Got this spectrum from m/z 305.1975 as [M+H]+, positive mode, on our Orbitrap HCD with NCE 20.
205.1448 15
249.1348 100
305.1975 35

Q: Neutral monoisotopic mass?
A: 304.1899
Q: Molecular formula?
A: C16H24N4O2
Q: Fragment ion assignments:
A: 249.1348 C12H17N4O2+; 205.1448 C11H17N4+
Q: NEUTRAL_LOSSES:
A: C4H8 (butene) to 249.1348; C5H8O2 (a Boc group, as isobutene + CO2) to 205.1448
Q: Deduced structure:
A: Cc1cc(N2CC3CN(C(=O)OC(C)(C)C)CC3C2)ncn1
Q: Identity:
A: tert-butyl 5-(6-methylpyrimidin-4-yl)hexahydropyrrolo[3,4-c]pyrrole-2(1H)-carboxylate
